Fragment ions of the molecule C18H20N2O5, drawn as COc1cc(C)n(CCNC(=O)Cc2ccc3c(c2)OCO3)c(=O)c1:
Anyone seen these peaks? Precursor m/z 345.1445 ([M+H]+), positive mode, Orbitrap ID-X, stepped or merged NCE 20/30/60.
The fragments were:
[44.049,3.2] [135.044,85.0] [140.071,12.5] [166.086,27.5] [183.113,6.6] [206.081,100.0] [345.144,22.1]
